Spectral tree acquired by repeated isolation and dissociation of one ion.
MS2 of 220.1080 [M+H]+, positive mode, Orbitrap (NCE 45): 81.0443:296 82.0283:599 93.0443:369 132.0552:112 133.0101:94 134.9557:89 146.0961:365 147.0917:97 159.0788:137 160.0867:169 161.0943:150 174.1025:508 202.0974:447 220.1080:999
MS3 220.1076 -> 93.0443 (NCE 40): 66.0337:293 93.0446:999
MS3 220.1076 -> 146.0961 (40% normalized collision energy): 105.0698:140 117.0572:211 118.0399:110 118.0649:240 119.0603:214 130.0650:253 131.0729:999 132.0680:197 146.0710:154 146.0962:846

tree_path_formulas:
C11H14N3O2+ -(C6H9NO2)-> C5H5N2+
What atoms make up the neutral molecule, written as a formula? C11H13N3O2
Deduced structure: Cc1ccc(C)n1-c1c(C(=O)O)cnn1C
